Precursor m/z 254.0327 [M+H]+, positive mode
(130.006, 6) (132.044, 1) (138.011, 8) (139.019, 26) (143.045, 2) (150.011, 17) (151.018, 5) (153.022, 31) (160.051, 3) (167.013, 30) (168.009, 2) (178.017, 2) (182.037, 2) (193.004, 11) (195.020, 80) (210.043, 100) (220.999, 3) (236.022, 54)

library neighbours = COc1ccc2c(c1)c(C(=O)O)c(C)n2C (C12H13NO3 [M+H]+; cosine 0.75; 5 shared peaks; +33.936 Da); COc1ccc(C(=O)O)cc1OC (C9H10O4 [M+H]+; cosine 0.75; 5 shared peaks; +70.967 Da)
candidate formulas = C10H8ClN3O3 (0.0 ppm), C5H9Cl2N7O (+3.4 ppm), C7H9ClFN3O4 (-4.5 ppm), C8H12FNO3S2 (+4.6 ppm); 14 CHNOPSFCl formulas within 5 ppm
formula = C10H8ClN3O3
precursor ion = C10H9ClN3O3+
fragments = 236.022 C10H7ClN3O2+, 220.999 C9H4ClN3O2+, 210.043 C9H9ClN3O+, 160.051 C8H6N3O+
smiles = COc1cc(C(=O)O)n(-c2ncccc2Cl)n1
instrument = Orbitrap ID-X
collision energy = NCE 30
